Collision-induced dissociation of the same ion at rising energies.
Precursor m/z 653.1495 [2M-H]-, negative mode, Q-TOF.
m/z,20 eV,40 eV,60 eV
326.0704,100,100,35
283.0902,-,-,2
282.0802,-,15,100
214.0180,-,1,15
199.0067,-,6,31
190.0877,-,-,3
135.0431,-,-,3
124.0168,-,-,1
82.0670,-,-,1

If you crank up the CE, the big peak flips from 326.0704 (C14H16NO6S-) to 282.0802 (C13H16NO4S-).
MS2 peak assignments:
326.0704 C14H16NO6S-; 282.0802 C13H16NO4S-; 214.0180 C8H8NO4S-; 199.0067 C8H7O4S-
Determine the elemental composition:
C14H17NO6S
Can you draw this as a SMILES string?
O=C(O)C1CCN(S(=O)(=O)c2ccc3c(c2)OCCO3)CC1
State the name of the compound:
1-(2,3-dihydro-1,4-benzodioxine-6-sulfonyl)piperidine-4-carboxylic acid
